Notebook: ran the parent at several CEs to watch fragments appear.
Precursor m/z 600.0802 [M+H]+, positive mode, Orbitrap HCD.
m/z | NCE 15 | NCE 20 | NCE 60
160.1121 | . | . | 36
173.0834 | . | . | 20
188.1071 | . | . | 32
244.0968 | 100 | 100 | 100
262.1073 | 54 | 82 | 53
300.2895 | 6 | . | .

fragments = 244.0968 C14H14NO3+, 188.1071 C12H14NO+, 173.0834 C11H11NO+, 160.1121 C11H14N+
formula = C27H26BrN3O6S
smiles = CCN(CC)c1ccc2cc(C(=O)N3CCN(C(=O)C4=Cc5c(Br)cccc5S4(=O)=O)CC3)c(=O)oc2c1
name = STAT3-IN-3
